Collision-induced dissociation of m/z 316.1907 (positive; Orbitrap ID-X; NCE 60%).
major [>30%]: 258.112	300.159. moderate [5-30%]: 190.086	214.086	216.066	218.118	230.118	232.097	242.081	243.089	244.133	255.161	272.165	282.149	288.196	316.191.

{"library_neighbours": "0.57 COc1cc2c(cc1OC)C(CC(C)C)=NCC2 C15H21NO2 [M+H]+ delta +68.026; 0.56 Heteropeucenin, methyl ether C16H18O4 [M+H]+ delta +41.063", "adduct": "[M+H]+", "neutral_mass": "315.1834", "formula": "C19H25NO3", "groups": "ketone; methoxy; benzene ring", "smiles": "COc1cc2c(cc1OC)C1=CC(=O)C(CC(C)C)CN1CC2"}
